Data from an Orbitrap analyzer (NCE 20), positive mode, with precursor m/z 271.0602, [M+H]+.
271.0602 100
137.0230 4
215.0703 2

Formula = C15H10O5
Np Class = Shikimates and Phenylpropanoids; Flavonoids
Name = Sulfuretin
Smiles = O=C1C(=Cc2ccc(O)c(O)c2)Oc2cc(O)ccc21
Reported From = Toxicodendron vernicifluum, Dalbergia odorifera, Astragalus microcephalus and others
